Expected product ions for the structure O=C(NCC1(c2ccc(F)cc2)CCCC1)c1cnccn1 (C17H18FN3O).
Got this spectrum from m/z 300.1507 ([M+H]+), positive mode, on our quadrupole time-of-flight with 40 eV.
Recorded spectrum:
faint, <5% | 83.0292,124.0508 [C5H6N3O+]
moderate, 5-30% | 79.0296 [C4H3N2+],107.0246 [C5H3N2O+],135.0613 [C9H8F+]
intense, >30% | 109.0454 [C7H6F+]
